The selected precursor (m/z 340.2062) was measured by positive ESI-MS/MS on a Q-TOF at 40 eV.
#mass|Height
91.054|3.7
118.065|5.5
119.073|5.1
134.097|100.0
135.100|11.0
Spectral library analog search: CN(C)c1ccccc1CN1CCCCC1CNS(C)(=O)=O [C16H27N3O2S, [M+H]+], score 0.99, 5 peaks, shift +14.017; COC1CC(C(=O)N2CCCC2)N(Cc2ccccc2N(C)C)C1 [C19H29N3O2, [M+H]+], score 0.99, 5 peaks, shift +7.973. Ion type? [M+H]+. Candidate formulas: C14H30FN3O3S (-0.8 ppm), C17H29N3O2S (+2.6 ppm), C14H27F2N3O4 (+5.8 ppm), C17H26FN3O3 (+9.1 ppm); 28 CHNOPSFCl formulas within 10 ppm. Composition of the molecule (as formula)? C17H29N3O2S. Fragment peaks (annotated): 134.097 C9H12N+; 119.073 C8H9N+; 118.065 C8H8N+; 91.054 C7H7+. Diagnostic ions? 91.054 = benzyl/tropylium. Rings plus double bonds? 5. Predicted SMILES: CN(C)c1ccccc1CN1CCCCC1CCNS(C)(=O)=O.
